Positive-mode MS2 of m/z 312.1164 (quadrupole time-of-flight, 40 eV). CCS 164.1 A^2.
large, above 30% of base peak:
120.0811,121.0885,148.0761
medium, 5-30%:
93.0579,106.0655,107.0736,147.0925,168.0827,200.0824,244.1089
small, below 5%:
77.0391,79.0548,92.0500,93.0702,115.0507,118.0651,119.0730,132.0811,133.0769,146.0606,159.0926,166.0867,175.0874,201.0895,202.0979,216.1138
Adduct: [M+H]+
Neutral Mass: 311.1081
Formula: C14H15F2N3O3
Rdbe: 8
Smiles: Cc1cncc(CCC(=O)Nc2c(OC(F)F)noc2C)c1
